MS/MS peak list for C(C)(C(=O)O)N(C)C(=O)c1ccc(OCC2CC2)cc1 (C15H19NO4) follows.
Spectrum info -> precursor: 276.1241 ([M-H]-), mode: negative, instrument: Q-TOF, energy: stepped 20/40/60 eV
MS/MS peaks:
peak_list = [(92.026,43,"C6H4O-"),(118.029,6,"C7H4NO-"),(134.060,13,"C8H8NO-"),(146.025,13,"C8H4NO2-"),(147.082,52,"C10H11O-"),(148.040,23,"C8H6NO2-"),(160.040,24,"C9H6NO2-"),(162.056,12,"C9H8NO2-"),(175.065,55,"C10H9NO2-"),(176.072,11,"C10H10NO2-"),(177.080,23,"C10H11NO2-"),(204.105,8,"C12H14NO2-"),(230.118,66,"C14H16NO2-"),(232.134,45,"C14H18NO2-"),(276.124,100,"C15H18NO4-")]
CCS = 177.5
